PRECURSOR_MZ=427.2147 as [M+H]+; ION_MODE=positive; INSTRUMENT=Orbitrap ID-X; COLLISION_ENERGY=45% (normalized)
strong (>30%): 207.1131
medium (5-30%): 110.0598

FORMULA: C23H27FN4O3
PRECURSOR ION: C23H28FN4O3+
FRAGMENTS: 207.1131 C11H15N2O2+
SMILES: Cc1nc2n(c(=O)c1CCN1CCC(c3noc4cc(F)ccc34)CC1)CCCC2O
NAME: Paliperidone
